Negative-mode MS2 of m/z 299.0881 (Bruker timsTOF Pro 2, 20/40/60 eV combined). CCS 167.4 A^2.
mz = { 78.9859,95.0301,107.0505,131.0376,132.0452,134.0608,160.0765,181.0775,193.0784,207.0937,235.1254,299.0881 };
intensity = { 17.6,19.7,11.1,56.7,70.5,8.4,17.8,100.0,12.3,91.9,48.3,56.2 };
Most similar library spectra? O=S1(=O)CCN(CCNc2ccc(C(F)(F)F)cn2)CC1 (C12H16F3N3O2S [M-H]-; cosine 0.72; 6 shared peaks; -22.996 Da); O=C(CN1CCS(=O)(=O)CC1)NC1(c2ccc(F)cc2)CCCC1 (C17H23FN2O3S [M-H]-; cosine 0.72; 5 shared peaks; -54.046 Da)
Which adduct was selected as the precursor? [M-H]-
Formula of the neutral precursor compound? C13H17FN2O3S
Top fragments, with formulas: 207.0937 C11H12FN2O-, 132.0452 C8H6NO-, 131.0376 C8H5NO-
Count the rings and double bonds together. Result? 6
Structure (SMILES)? O=C(CN1CCS(=O)(=O)CC1)NCc1ccccc1F
